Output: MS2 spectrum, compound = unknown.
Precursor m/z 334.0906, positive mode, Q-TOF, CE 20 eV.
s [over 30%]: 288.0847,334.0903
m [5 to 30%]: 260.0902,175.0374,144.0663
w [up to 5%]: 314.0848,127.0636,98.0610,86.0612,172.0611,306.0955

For [M+H]+ the neutral molecule weighs 334.0906 - 1.0073 = 333.0833.
Filtering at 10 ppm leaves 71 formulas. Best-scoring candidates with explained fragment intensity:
C8H18F2N5O3PS -0.8 ppm, 99%
C9H20FN3O5S2 +1.4 ppm, 99%
C14H14F3NO5 +2.8 ppm, 100%
C10H19ClF2N3O3P +3.8 ppm, 99%
Assigned: C14H14F3NO5; ppm error +2.8; rings + double bonds 7.
My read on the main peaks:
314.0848 C14H14F2NO5+, loss of hydrogen fluoride (FH)
288.0847 C13H13F3NO3+, loss of formic acid (or H2O + CO) (CH2O2)
260.0902 C12H13F3NO2+, loss of C2H2O3
175.0374 C8H6F3O+, loss of C6H9NO4
144.0663 C6H10NO3+, loss of C8H5F3O2
127.0636 C6H9NO2+, loss of C8H6F3O3
98.0610 C5H8NO+, loss of C9H7F3O4
Substructure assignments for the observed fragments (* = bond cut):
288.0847 *C1CN(C(=O)COc2ccc(C(F)(F)F)cc2)CCO1
260.0902 *CCN(C*)C(=O)COc1ccc(C(F)(F)F)cc1
175.0374 *COc1ccc(C(F)(F)F)cc1
144.0663 *OCC(=O)N1CCOC(*)C1
We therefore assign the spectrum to O=C(O)C1CN(C(=O)COc2ccc(C(F)(F)F)cc2)CCO1, a compound of formula C14H14F3NO5.
